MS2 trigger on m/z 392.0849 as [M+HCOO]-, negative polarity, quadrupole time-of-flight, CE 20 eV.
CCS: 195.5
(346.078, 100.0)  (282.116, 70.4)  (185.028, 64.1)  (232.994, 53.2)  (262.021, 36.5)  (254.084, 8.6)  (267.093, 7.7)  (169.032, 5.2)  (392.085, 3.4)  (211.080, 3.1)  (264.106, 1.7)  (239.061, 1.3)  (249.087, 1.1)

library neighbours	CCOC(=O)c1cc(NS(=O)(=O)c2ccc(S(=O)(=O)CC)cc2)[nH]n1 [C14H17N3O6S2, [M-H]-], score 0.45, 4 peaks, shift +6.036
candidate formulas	C14H21NO5S2 (+1.7 ppm), C11H14FN5O7 (-3.0 ppm), C14H16ClF2N3O3 (+5.4 ppm), C10H14F5N5OS (+8.0 ppm); 85 CHNOPSFCl formulas within 10 ppm
formula	C14H21NO5S2
fragments	346.078 C14H20NO5S2-; 262.021 C9H12NO4S2-; 232.994 C8H9O4S2-; 169.032 C8H9O2S-
smiles	Cc1ccc(S(C)(=O)=O)cc1S(=O)(=O)N(C)CC1(O)CCC1
